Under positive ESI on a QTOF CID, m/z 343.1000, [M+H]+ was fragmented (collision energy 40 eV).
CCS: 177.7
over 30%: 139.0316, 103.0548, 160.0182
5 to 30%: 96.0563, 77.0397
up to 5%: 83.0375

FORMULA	C14H19ClN4O2S
SMILES	CC(c1ccccc1Cl)n1cc(CCS(=O)(=O)N(C)C)nn1
